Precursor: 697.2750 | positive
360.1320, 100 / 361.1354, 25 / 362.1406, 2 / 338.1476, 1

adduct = [2M+Na]+
formula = C19H19N3O3
instrument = Bruker timsTOF Pro 2
collision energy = 20/40/60 eV combined
ccs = 245.8
